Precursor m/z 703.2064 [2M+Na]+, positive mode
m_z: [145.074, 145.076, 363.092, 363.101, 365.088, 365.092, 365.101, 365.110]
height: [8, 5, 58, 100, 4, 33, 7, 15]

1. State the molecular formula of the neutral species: C18H17ClN4O
2. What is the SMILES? Cc1[nH]c(-c2cccc(Cl)c2)nc1C(=O)N(C)Cc1ccccn1
3. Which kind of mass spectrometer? Bruker timsTOF Pro 2
4. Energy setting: 40 eV
